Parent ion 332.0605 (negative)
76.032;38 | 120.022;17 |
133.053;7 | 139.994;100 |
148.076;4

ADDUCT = [M-H]-
NEUTRAL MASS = 333.0671
CANDIDATE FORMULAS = C16H15NO5S (+2.1 ppm), C13H13F2NO7 (+5.3 ppm), C20H7N5O (+8.2 ppm), C12H8F5N5O (+8.6 ppm); 80 CHNOPSFCl formulas within 10 ppm
FORMULA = C16H15NO5S
FRAGMENTS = 139.994 C6H4O2S-, 120.022 C7H4O2-, 76.032 C6H4-
GROUPS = carboxylic acid, methoxy, aniline nitrogen, sulfonamide, benzene ring
SMILES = COc1ccc2c(c1)CCN2S(=O)(=O)c1ccc(C(=O)O)cc1
NAME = 4-[(5-methoxy-2,3-dihydro-1H-indol-1-yl)sulfonyl]benzoic acid
INSTRUMENT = Bruker timsTOF Pro 2
COLLISION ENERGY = 40 eV
CCS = 179.0
